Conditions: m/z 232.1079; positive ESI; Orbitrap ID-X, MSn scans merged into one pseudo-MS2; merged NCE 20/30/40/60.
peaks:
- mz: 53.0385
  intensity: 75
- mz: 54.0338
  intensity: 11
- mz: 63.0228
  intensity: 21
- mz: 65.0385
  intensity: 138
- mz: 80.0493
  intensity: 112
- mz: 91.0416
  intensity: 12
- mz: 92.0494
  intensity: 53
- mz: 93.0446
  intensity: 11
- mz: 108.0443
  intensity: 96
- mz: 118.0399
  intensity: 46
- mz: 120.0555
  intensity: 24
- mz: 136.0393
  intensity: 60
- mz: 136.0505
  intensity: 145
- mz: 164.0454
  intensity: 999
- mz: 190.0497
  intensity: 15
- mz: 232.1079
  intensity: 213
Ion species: [M+H]+
State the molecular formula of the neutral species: C12H13N3O2
Report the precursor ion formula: C12H14N3O2+
MS2 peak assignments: 164.0454 C7H6N3O2+; 136.0505 C6H6N3O+; 53.0385 C4H5+
Any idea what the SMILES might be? O=C(O)c1cnc2c(cnn2C2CCCC2)c1
